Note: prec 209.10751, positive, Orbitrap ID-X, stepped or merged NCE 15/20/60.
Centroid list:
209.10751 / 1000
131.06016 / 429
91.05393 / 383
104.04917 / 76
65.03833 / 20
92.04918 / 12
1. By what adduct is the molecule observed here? [M+H]+
2. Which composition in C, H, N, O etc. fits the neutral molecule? C14H12N2
3. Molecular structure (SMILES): c1ccc(Cc2nc3ccccc3[nH]2)cc1
4. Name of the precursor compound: Bendazol
